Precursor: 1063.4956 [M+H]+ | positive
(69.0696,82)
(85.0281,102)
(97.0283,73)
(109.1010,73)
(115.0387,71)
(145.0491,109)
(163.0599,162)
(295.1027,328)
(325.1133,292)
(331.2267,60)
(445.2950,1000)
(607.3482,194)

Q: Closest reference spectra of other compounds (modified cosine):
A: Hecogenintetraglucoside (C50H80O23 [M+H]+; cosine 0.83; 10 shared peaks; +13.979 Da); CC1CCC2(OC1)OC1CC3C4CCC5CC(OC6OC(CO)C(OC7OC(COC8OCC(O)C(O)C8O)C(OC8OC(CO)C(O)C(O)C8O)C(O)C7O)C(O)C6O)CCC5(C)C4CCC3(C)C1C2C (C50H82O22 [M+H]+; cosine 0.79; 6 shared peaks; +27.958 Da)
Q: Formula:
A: C50H78O24
Q: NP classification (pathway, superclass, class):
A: Terpenoids > Steroids > Spirostane steroids
Q: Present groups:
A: ketone, alcohol, glycoside, steroid-type tetracycle
Q: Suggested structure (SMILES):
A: O1CC(C)CCC12OC1CC3C4CCC5CC(OC6OC(CO)C(OC7OC(CO)C(O)C(OC8OCC(O)C(O)C8O)C7OC7OC(CO)C(O)C(O)C7O)C(O)C6O)C(O)CC5(C)C4=CC(=O)C3(C)C1C2C
Q: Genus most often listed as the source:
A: Hosta
Q: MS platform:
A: Orbitrap ID-X
Q: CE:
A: merged NCE 15/20/60
